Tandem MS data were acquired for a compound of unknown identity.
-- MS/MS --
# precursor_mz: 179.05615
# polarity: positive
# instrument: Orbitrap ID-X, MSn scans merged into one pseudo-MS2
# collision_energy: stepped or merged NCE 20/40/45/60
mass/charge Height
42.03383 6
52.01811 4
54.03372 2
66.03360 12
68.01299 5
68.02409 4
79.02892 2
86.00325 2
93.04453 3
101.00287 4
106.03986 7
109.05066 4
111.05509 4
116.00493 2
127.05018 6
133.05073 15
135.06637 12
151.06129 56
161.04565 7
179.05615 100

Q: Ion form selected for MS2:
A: [M+H]+
Q: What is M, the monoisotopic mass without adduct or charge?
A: 178.0491
Q: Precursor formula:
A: C7H7N4O2+
Q: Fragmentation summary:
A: 161.04565 C7H5N4O+; 151.06129 C6H7N4O+; 135.06637 C6H7N4+; 133.05073 C6H5N4+
Q: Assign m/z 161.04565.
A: C7H5N4O+
Q: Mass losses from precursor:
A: H2O (water) to 161.04565, CO (carbon monoxide) to 151.06129, CO2 (carbon dioxide) to 135.06637, CH2O2 (formic acid (or H2O + CO)) to 133.05073
Q: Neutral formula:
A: C7H6N4O2
Q: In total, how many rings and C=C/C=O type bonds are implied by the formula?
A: 7
Q: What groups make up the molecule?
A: carboxylic acid, pyrimidine
Q: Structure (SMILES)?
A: Cc1nc2ncnn2cc1C(=O)O
